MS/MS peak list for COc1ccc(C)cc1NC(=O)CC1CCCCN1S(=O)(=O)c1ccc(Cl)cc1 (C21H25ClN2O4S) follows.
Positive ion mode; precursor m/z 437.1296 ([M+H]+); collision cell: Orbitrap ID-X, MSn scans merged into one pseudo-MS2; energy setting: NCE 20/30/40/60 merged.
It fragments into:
{"mz_values": [75.023,110.999,123.068,129.010,138.091,139.006,174.961,258.035],
 "intensity_values": [0.23,0.13,0.08,0.43,0.09,0.76,0.34,1.00]}
